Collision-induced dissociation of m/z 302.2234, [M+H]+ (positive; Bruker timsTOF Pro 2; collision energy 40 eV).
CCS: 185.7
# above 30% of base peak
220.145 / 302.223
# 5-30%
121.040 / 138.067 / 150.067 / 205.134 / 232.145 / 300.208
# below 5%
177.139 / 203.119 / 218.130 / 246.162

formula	C18H27N3O
smiles	O=C(NC1CCCCC1)c1ccc(N2CCCCCC2)nc1
